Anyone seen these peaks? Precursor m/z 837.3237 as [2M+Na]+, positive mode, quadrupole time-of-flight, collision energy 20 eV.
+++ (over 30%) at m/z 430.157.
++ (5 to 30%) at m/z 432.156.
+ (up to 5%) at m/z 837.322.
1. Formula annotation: C23H25N3O2S
